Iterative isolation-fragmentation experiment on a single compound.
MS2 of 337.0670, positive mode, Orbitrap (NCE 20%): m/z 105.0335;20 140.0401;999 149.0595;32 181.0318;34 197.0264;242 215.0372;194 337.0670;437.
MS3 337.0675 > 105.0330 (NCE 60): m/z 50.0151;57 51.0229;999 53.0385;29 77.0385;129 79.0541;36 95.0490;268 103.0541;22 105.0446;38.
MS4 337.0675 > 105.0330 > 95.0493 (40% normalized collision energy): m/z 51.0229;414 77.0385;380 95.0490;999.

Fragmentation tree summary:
C15H17N2O3S2+ -(C8H12N2O2S2)-> C7H5O+
Adduct: [M+H]+
Formula: C15H16N2O3S2
Smiles: CSc1ccc(NS(=O)(=O)c2cccc3c2OCCC3)nc1
